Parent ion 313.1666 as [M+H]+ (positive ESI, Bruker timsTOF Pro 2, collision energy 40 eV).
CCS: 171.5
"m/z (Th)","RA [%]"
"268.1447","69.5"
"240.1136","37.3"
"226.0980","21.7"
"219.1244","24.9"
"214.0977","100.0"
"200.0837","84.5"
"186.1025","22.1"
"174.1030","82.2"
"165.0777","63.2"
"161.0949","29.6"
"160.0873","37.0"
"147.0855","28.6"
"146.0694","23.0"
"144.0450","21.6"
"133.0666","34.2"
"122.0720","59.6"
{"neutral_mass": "312.1586", "candidate_formulas": "C8H22FN8O2P (+1.9 ppm), C17H20N4O2 (+2.2 ppm), C10H17FN10O (+7.2 ppm), C13H26ClFN2O3 (-7.3 ppm), C14H24N4O2S (-8.6 ppm); 31 CHNOPSFCl formulas within 10 ppm", "formula": "C17H20N4O2", "fragments": "268.1447 C16H18N3O+, 200.0837 C11H10N3O+, 174.1030 C10H12N3+, 165.0777 C7H9N4O+, 122.0720 C6H8N3+", "groups": "amide; benzene ring; piperidine", "smiles": "NC(=O)c1cncc(N2CCCC(COc3ccccc3)C2)n1", "name": "6-[3-(phenoxymethyl)piperidin-1-yl]pyrazine-2-carboxamide"}
